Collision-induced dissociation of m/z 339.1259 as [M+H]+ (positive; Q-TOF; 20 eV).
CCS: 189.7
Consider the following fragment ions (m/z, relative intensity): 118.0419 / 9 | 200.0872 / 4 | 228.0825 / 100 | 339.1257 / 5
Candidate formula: C18H15FN4O2
Can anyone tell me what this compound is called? N-({4-[(4-fluorophenyl)carbamoyl]phenyl}methyl)-1H-pyrazole-3-carboxamide
Report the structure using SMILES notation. O=C(Nc1ccc(F)cc1)c1ccc(CNC(=O)c2cc[nH]n2)cc1
